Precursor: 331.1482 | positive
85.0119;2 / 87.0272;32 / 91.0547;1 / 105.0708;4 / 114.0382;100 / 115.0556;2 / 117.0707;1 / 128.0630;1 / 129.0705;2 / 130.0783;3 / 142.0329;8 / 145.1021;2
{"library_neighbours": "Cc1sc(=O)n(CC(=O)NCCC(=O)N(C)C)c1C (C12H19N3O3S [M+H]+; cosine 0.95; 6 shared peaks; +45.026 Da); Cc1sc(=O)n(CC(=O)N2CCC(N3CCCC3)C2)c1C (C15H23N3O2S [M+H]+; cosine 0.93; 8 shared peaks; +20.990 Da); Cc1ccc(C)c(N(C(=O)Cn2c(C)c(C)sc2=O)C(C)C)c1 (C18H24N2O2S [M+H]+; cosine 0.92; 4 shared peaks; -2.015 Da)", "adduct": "[M+H]+", "candidate_formulas": "C15H23FN2O3S (-1.3 ppm), C18H22N2O2S (+2.2 ppm), C14H28ClFO3S (-6.8 ppm); 59 CHNOPSFCl formulas within 10 ppm", "formula": "C18H22N2O2S", "smiles": "Cc1ccccc1C1CCCN1C(=O)Cn1c(C)c(C)sc1=O", "name": "4,5-dimethyl-3-{2-[2-(2-methylphenyl)pyrrolidin-1-yl]-2-oxoethyl}-2,3-dihydro-1,3-thiazol-2-one", "instrument": "Bruker timsTOF Pro 2", "collision_energy": "60 eV", "ccs": "173.4"}
